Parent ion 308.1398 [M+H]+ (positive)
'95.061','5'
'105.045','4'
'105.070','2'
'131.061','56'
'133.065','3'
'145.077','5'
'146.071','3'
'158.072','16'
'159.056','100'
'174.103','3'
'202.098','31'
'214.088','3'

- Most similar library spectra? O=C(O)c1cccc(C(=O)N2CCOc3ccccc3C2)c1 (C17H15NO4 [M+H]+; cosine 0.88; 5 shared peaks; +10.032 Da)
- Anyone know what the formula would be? C18H17N3O2
- Note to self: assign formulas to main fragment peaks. 202.098 C11H12N3O+, 159.056 C9H7N2O+, 158.072 C9H8N3+, 133.065 C9H9O+, 131.061 C8H7N2+
- Unsaturation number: 12
- What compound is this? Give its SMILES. O=c1cc(CN2CCOc3ccccc3C2)nc2ccccn12
- Which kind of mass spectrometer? Bruker timsTOF Pro 2
- CE: 40 eV
- Collision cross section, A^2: 171.2
